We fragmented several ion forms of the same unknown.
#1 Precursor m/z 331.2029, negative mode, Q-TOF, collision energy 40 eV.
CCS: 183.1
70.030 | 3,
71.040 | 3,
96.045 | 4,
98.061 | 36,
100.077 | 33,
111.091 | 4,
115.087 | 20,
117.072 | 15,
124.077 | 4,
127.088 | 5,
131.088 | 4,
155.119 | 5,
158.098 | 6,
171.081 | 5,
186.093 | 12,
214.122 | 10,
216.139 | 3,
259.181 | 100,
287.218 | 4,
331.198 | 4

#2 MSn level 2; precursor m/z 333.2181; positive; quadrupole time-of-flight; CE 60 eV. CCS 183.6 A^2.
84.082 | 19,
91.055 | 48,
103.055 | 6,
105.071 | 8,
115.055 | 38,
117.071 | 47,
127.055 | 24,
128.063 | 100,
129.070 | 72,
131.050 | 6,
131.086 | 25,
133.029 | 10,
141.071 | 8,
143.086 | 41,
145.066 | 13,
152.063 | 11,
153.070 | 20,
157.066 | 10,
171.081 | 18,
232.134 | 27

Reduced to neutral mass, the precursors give 332.2102 from 331.2029 as [M-H]-; 332.2108 from 333.2181 as [M+H]+.
Determine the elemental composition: C19H28N2O3. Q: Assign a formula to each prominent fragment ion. from the [M-H]- precursor, 259.181 C16H23N2O-; 117.072 C9H9-; 115.087 C5H11N2O-; 100.077 C5H10NO-; 98.061 C5H8NO-. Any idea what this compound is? 2-{1-[1-(diethylcarbamoyl)ethyl]piperidin-4-yl}benzoic acid. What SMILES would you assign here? CCN(CC)C(=O)C(C)N1CCC(c2ccccc2C(=O)O)CC1.
